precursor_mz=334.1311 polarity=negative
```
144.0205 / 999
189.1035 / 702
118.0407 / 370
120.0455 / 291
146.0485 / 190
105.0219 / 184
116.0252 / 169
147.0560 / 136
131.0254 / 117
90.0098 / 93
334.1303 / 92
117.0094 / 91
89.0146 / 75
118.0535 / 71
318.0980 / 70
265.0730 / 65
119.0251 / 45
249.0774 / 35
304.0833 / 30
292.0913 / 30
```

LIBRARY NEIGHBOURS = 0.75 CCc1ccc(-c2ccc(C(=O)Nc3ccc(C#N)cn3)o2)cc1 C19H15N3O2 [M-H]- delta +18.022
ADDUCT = [M-H]-
FORMULA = C18H17N5O2
PRECURSOR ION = C18H16N5O2-
SMILES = CCc1cc(C(=O)Nc2ccncc2C#N)c2c(C(C)C)noc2n1
INSTRUMENT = Bruker timsTOF Pro 2
COLLISION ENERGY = 40 eV
CCS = 180.9
